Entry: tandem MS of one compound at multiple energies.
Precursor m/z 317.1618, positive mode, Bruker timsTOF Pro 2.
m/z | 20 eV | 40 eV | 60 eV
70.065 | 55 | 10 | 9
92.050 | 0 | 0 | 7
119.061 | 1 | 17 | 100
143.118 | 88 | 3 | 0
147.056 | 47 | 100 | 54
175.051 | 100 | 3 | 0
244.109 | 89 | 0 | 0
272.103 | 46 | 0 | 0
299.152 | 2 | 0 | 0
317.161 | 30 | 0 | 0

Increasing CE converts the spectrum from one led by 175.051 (C9H7N2O2+) to one led by 119.061 (C7H7N2+).
1. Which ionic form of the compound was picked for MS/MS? [M+H]+
2. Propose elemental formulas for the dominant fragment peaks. 272.103 C14H14N3O3+; 244.109 C13H14N3O2+; 175.051 C9H7N2O2+; 147.056 C8H7N2O+; 143.118 C7H15N2O+; 119.061 C7H7N2+; 70.065 C4H8N+
3. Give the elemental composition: C16H20N4O3
4. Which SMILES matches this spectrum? CN(C)C(=O)C1CCCN1C(=O)Cn1c(=O)[nH]c2ccccc21
